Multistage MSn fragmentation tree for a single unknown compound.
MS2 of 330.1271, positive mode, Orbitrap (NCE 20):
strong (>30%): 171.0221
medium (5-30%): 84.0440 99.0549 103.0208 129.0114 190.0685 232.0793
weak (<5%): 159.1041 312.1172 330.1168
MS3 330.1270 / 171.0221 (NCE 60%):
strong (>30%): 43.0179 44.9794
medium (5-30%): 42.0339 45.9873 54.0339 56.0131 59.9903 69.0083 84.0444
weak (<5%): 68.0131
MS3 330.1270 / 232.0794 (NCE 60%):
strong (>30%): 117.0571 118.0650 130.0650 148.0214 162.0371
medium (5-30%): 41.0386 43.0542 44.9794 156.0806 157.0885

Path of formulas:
C17H20N3O2S+, minus C11H13N gives C6H7N2O2S+
C17H20N3O2S+, minus C4H6N2O gives C13H14NOS+
How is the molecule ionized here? [M+H]+
Top-ranked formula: C17H19N3O2S
Annotated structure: CCCn1cc(SCC(=O)Nc2cc(C)on2)c2ccccc21
